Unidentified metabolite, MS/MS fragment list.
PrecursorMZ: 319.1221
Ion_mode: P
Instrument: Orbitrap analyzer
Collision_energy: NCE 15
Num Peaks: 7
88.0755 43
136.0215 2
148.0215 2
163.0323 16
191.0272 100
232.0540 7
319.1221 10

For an [M+H]+ ion, the uncharged species has mass 319.1221 - 1.0073 = 318.1148 Da.
Candidate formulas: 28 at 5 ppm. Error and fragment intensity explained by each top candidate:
C15H18N4O2S -0.7 ppm, 100%
C9H17F3N4O5 -0.9 ppm, 99%
C7H20ClFN8OS -1.6 ppm, 99%
Annotation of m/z 136.0215 as C7H6NS+ requires C15H18N4O2S; C9H17F3N4O5 cannot supply it.
C15H18N4O2S (-0.7 ppm, RDBE 9) gives the best fit to the product ions.
Reading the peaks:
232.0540 C11H10N3OS+, loss of morpholine (C4H9NO)
163.0323 C8H7N2S+, loss of C7H12N2O2
88.0755 C4H10NO+, loss of C11H9N3OS
Structural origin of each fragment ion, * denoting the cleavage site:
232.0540 *C(CNc1oc(C)nc1C#N)c1cccs1
88.0755 *N1CCOCC1
The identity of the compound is c1ccsc1C(CNc1oc(C)nc1C#N)N1CCOCC1, formula C15H18N4O2S.
